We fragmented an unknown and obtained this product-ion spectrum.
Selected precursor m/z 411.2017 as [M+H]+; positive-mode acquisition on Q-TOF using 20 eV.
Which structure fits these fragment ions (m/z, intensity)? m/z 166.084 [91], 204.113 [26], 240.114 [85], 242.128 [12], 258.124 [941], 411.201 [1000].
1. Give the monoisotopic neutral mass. 410.1930
2. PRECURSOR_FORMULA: C20H26F3N4O2+
3. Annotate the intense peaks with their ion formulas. 258.124 C14H16N3O2+, 166.084 C7H11F3N+
4. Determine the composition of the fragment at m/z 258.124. C14H16N3O2+
5. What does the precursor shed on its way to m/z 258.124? C6H10F3N
6. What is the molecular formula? C20H25F3N4O2
7. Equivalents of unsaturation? 9
8. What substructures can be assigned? amide; tertiary amine; benzene ring; piperidine; pyrazole; trifluoromethyl
9. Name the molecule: N-(1,5-dimethyl-3-oxo-2-phenyl-2,3-dihydro-1H-pyrazol-4-yl)-3-[3-(trifluoromethyl)piperidin-1-yl]propanamide
10. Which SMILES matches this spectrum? C(=O)(CCN1CCCC(C(F)(F)F)C1)Nc1c(C)n(C)n(-c2ccccc2)c1=O
